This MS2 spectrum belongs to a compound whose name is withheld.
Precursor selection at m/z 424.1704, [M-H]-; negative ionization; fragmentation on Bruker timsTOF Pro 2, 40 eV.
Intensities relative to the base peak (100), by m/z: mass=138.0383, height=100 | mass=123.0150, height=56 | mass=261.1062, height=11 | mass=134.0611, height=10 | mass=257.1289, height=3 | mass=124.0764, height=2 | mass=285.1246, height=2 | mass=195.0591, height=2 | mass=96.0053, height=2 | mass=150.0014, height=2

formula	C23H27N3O3S
smiles	c1cc(NC(=O)C2CCCCN2CC(=O)Nc2cccc(SC)c2)cc2c1OCC2
name	N-(2,3-dihydro-1-benzofuran-5-yl)-1-({[3-(methylsulfanyl)phenyl]carbamoyl}methyl)piperidine-2-carboxamide
